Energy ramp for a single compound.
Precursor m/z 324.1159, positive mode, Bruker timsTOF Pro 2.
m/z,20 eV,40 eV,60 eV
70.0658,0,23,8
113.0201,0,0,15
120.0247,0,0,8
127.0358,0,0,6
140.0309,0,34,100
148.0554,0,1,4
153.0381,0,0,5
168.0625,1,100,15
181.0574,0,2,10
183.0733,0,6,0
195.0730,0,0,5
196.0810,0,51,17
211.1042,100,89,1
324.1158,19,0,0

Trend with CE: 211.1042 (C11H13F2N2+) dominant early, 140.0309 (C7H4F2N+) dominant late.
Precursor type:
[M+H]+
Assigned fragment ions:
211.1042 C11H13F2N2+; 196.0810 C10H10F2N2+; 181.0574 C9H7F2N2+; 168.0625 C9H8F2N+; 140.0309 C7H4F2N+; 113.0201 C6H3F2+; 70.0658 C4H8N+
Candidate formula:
C15H15F2N3O3
Translate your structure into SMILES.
O=C(O)c1coc(CN2CCN(c3cc(F)ccc3F)CC2)n1
